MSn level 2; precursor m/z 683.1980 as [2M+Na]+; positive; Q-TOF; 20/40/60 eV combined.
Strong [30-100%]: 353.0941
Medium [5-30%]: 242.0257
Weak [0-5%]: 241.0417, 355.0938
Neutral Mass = 330.1038
Formula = C17H18N2O3S
Precursor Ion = C34H36N4NaO6S2+
